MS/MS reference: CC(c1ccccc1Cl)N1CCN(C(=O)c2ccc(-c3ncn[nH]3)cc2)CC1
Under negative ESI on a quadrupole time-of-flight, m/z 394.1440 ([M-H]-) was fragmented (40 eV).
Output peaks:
big peaks: 254.1052; 394.1449
mid-size peaks: 157.0650; 143.0489; 199.0628; 213.0781; 282.1362; 170.0724
small peaks: 199.0988; 185.0836; 378.1118; 227.0939
